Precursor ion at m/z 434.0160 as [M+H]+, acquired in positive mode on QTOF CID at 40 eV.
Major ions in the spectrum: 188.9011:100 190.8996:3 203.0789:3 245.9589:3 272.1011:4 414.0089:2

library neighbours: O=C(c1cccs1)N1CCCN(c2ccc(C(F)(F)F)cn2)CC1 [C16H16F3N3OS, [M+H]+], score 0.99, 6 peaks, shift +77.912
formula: C16H15BrF3N3OS
groups: amide, pyridine, thiophene, trifluoromethyl, aryl bromide
smiles: FC(F)(F)c1ccc(N2CCCN(C(=O)c3ccc(Br)s3)CC2)nc1
name: 1-(5-bromothiophene-2-carbonyl)-4-[5-(trifluoromethyl)pyridin-2-yl]-1,4-diazepane
